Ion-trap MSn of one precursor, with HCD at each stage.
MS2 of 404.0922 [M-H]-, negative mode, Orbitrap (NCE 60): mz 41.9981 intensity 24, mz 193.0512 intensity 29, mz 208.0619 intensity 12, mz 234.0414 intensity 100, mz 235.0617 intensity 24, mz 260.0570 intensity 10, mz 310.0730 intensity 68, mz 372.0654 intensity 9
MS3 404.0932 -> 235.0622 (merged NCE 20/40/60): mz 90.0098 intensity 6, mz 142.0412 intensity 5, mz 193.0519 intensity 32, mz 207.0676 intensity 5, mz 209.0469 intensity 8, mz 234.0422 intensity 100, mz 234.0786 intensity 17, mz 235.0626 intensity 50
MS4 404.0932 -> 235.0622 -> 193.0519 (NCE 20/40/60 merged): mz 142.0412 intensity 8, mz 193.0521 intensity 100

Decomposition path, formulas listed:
C21H15ClN5O2- -(C8H8ClNO)-> C13H7N4O- -(C2H2O)-> C11H5N4-
Formula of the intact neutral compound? C21H16ClN5O2
Assigned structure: COCCn1c(NC(=O)c2ccccc2Cl)c(C#N)c2nc3ccccc3nc21
